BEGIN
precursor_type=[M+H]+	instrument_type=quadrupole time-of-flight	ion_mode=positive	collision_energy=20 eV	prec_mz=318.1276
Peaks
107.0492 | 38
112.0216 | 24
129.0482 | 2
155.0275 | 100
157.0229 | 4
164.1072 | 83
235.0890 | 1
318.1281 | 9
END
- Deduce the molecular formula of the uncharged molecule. C16H19N3O2S
- Identify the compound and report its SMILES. Cc1csc(CNC(=O)N(Cc2cccc(O)c2)C2CC2)n1
